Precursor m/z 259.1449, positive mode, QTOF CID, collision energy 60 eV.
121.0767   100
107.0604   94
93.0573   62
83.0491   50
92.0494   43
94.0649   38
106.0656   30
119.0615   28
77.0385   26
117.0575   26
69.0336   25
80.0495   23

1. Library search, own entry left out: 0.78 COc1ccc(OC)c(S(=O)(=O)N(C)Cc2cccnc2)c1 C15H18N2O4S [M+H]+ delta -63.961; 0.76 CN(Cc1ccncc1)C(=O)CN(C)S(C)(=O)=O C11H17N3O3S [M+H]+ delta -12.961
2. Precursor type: [M+H]+
3. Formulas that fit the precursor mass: C7H20ClFN6O (+2.0 ppm), C15H18N2O2 (+3.1 ppm), C9H20F2N2O4 (-5.8 ppm); 14 CHNOPSFCl formulas within 10 ppm
4. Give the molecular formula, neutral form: C15H18N2O2
5. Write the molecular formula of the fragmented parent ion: C15H19N2O2+
6. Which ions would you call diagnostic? 77.0385 = phenyl
7. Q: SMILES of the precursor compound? CC1CC1C(=O)Nc1ccc(N2CCCC2=O)cc1
